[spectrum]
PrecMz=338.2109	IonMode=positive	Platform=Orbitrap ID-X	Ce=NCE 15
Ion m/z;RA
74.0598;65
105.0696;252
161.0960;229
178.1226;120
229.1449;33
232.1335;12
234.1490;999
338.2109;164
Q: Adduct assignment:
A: [M+H]+
Q: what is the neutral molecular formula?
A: C22H27NO2
Q: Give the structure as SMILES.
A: CCC(=O)N(C1CCc2c(cccc2OC)C1)C(C)c1ccccc1
